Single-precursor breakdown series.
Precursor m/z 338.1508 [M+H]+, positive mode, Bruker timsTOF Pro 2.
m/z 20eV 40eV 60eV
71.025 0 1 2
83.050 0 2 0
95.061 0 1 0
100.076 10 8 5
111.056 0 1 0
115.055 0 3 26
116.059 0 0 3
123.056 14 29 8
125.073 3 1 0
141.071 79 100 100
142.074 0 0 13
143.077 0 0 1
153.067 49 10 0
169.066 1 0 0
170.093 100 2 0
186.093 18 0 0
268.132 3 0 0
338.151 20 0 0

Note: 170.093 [C7H12N3O2+] is the top peak at low CE, replaced by 141.071 [C11H9+] once the energy is high.
formula: C19H19N3O3
smiles: O=C(Cc1cccc2ccccc12)NC1(c2ncon2)CCOCC1
